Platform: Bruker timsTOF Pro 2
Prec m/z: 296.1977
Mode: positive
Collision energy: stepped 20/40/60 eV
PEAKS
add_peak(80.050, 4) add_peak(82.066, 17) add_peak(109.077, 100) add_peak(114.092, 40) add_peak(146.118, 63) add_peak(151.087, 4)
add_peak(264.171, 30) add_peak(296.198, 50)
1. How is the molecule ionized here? [M+H]+
2. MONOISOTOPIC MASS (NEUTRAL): 295.1896
3. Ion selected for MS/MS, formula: C15H26N3O3+
4. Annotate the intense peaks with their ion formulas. 146.118 C7H16NO2+, 114.092 C6H12NO+, 109.077 C6H9N2+
5. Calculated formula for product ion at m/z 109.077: C6H9N2+
6. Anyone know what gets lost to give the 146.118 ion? C8H10N2O
7. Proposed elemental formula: C15H25N3O3
8. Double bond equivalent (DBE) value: 5
9. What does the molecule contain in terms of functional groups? amide; methoxy; pyrrolidine; pyrazole
10. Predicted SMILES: COCC1CC(OC)CN1C(=O)CCc1cnn(C)c1C
